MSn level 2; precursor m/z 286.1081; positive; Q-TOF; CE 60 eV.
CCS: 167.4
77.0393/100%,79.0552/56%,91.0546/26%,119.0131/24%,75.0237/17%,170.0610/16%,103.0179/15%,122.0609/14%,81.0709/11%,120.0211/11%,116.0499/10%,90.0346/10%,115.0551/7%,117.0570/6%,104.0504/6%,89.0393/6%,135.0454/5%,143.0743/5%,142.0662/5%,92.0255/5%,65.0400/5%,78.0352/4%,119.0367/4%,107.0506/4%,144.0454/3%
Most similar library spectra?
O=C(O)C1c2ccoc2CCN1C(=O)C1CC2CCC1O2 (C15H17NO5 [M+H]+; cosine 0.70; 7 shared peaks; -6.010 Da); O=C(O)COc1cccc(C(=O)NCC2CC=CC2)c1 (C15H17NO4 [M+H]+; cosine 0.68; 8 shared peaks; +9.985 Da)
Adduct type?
[M+H]+
Formula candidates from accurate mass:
C17H11N5 (-2.2 ppm), C16H15NO4 (+2.5 ppm), C14H12FN5O (-6.2 ppm); 31 CHNOPSFCl formulas within 10 ppm
Empirical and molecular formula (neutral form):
C16H15NO4
Major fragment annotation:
170.0610 C11H8NO+, 122.0609 C7H8NO+, 119.0131 C7H3O2+, 103.0179 C7H3O+, 91.0546 C7H7+, 79.0552 C6H7+, 77.0393 C6H5+, 75.0237 C6H3+
Are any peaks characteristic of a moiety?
77.0393 = phenyl
Inferred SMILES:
COC(=O)c1ccc(N2C(=O)C3CC=CCC3C2=O)cc1
